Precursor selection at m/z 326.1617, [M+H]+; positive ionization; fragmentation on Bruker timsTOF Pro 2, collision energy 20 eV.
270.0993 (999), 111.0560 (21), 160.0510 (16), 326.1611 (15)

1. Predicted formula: C17H19N5O2
2. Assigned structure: COc1cc(C(=O)Nc2nc3ccccc3n2C(C)(C)C)ncn1
